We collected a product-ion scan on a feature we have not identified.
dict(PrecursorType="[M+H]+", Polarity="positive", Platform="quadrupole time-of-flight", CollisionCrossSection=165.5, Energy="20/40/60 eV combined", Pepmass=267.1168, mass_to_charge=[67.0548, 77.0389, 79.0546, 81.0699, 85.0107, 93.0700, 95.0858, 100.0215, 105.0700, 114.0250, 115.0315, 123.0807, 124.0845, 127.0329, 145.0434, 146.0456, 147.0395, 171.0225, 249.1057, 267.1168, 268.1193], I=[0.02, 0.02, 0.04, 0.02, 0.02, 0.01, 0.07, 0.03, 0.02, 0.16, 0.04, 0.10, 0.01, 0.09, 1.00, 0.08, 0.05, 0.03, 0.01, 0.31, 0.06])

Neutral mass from [M+H]+: 267.1168 - 1.0073 = 266.1095 Da.
With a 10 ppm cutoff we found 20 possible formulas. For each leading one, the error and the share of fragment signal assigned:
C10H19FN2O3S -1.9 ppm, 85%
C13H18N2O2S +2.3 ppm, 87%
C11H23O3PS -3.9 ppm, 20%
C8H19ClN6S +5.6 ppm, 28%
C10H16F2N2O4 +6.4 ppm, 21%
Equal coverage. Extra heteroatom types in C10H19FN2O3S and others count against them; C13H18N2O2S stands (+2.3 ppm, RDBE 6).
Assigned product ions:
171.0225 C6H7N2O2S+, loss of C7H12
145.0434 C5H9N2OS+, loss of C8H10O
127.0329 C5H7N2S+, loss of C8H12O2
123.0807 C8H11O+, loss of C5H8N2OS
114.0250 C4H6N2S+, loss of C9H13O2
95.0858 C7H11+, loss of C6H8N2O2S
79.0546 C6H7+, loss of C7H12N2O2S
Compound: N-[5-(2-hydroxyethyl)-1,3-thiazol-2-yl]spiro[2.4]heptane-1-carboxamide. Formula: C13H18N2O2S. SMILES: C1(C(=O)Nc2ncc(CCO)s2)CC12CCCC2.
Spatial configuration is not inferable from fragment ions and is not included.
